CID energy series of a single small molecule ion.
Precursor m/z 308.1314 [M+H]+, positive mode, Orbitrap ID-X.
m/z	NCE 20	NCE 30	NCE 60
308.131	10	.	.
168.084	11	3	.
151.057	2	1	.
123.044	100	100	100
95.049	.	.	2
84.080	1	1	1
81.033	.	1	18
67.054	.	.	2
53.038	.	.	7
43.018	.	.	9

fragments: 168.084 C9H14NS+; 123.044 C7H7O2+; 81.033 C5H5O+
formula: C16H21NO3S
smiles: Cc1cc(C(=O)NCCC(CCO)c2cccs2)c(C)o1
